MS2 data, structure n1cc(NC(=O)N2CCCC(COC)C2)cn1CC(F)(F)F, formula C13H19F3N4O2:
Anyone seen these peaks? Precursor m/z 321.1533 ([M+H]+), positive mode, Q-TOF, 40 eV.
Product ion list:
mz        I [%]
81.070    18
96.081    31
98.097    100
102.055   89
124.076   17
130.123   41
156.102   17
164.043   18
CCS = 168.7
